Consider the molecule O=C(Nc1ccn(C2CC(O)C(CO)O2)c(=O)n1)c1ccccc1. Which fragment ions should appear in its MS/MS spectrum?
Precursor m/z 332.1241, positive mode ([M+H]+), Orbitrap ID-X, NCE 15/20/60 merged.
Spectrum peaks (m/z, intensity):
	77.038 = 2 "C6H5+"
	95.049 = 10
	105.033 = 100 "C7H5O+"
	216.077 = 97 "C11H10N3O2+"
